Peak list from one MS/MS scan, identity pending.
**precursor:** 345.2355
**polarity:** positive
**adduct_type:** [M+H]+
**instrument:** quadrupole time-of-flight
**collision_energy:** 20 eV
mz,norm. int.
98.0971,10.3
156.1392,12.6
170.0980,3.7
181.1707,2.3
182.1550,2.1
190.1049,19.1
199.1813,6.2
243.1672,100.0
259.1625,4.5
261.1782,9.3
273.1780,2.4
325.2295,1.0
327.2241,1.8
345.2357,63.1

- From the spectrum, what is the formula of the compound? C18H30F2N2O2
- Putative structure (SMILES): CC(C)(C)C(=O)N1CCN(C(=O)C2CCC(F)(F)CC2)C(C)(C)C1
